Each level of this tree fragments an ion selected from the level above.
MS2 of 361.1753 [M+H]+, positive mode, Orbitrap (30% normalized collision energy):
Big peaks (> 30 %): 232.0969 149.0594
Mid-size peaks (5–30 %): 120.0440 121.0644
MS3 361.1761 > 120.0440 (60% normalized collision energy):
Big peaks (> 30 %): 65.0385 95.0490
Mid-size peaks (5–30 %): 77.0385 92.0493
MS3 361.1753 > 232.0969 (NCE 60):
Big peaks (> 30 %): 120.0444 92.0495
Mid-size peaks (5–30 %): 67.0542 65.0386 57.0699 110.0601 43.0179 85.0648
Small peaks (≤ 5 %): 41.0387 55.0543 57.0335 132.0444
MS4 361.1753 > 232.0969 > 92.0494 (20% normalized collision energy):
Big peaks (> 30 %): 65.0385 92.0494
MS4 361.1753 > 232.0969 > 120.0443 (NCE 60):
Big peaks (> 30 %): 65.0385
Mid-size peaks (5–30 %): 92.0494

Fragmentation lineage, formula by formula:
C19H25N2O5+ -(C12H19NO4)-> C7H6NO+
C19H25N2O5+ -(C6H11NO2)-> C13H14NO3+ -(C7H8O3)-> C6H6N+
C19H25N2O5+ -(C6H11NO2)-> C13H14NO3+ -(C6H8O2)-> C7H6NO+
formula	C19H24N2O5
smiles	O=C(O)C1CCN(C(=O)c2ccc(NC(=O)C3CCCOC3)cc2)CC1
